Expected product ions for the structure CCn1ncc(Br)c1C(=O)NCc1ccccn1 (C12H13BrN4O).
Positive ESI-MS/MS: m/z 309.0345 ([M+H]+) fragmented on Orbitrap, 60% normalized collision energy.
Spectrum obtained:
[65.0385:11]
[66.0100:18]
[92.0495:10] = C6H6N+
[110.0600:35]
[116.9334:3]
[172.9346:100] = C4H2BrN2O+
[200.9659:16] = C6H6BrN2O+
